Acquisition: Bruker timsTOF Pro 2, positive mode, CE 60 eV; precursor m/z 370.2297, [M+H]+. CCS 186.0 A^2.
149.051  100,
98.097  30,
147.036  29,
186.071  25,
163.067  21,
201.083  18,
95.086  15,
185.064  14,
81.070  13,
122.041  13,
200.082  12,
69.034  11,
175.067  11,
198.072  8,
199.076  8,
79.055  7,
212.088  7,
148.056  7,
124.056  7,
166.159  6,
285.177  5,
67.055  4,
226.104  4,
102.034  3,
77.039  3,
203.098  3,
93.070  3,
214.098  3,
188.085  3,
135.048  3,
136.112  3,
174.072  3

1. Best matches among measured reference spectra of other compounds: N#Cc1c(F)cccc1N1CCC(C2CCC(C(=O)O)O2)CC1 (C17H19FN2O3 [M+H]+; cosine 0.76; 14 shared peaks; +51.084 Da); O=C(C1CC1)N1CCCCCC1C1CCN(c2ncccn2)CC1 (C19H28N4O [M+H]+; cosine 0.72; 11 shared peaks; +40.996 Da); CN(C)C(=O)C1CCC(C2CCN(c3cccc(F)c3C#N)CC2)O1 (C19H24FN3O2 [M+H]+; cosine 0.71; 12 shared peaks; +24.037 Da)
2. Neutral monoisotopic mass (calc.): 369.2216
3. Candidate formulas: C22H28FN3O (+2.1 ppm), C18H34ClF2NO2 (-5.9 ppm), C18H37Cl2NO2 (+6.2 ppm); 33 CHNOPSFCl formulas within 10 ppm
4. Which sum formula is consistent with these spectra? C22H28FN3O
5. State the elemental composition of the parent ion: C22H29FN3O+
6. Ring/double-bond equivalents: 10
7. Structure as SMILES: N#Cc1c(F)cccc1N1CCC(C2CCCCCN2C(=O)C2CC2)CC1
